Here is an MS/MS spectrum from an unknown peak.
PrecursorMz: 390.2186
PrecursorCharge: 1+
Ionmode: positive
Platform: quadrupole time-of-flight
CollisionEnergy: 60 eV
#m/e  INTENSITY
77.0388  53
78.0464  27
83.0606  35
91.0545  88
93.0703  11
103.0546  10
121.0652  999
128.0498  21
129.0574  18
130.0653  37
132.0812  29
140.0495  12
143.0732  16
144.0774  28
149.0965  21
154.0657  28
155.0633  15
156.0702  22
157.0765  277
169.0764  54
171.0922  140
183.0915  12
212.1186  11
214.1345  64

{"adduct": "[M+H]+", "neutral_mass": "389.2103", "precursor_ion": "C24H28N3O2+", "fragments": "214.1345 C13H16N3+, 171.0922 C11H11N2+, 157.0765 C10H9N2+, 121.0652 C8H9O+, 91.0545 C7H7+", "diagnostic_ions": "121.0652 = methoxybenzyl, 91.0545 = benzyl/tropylium, 77.0388 = phenyl", "formula": "C24H27N3O2", "rdbe": "13", "groups": "amide; methoxy; aniline nitrogen; benzene ring; pyridine; piperazine", "smiles": "c12ccccc1c(N1CCN(C(=O)C(C)Cc3ccc(OC)cc3)CC1)cnc2"}
